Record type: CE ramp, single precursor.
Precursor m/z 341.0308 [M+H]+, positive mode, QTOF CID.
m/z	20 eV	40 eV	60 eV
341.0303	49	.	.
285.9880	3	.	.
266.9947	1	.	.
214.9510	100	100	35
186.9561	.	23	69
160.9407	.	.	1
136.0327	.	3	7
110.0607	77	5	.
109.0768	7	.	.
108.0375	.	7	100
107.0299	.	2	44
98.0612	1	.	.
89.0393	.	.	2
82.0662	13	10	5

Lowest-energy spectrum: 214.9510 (C8H5BrFO+) on top. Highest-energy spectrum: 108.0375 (C7H5F+) on top.
Fragments	214.9510 C8H5BrFO+, 186.9561 C7H5BrF+, 108.0375 C7H5F+, 107.0299 C7H4F+, 82.0662 C5H8N+
Formula	C14H14BrFN2O2
Smiles	CCc1nc(CNC(=O)c2c(F)ccc(Br)c2C)co1
